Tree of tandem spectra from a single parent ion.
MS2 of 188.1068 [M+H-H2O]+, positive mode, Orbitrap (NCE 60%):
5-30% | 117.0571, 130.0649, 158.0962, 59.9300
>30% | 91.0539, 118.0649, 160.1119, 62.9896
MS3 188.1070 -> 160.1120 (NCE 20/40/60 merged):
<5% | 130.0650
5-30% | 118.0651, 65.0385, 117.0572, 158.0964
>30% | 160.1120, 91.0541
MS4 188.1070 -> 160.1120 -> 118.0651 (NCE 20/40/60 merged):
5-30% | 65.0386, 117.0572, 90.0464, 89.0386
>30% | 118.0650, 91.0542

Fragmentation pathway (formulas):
C12H14NO+ -(CO)-> C11H14N+ -(C3H6)-> C8H8N+
Q: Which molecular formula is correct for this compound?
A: C12H15NO2
Q: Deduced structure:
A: O=C(O)Cc1ccccc1N1CCCC1
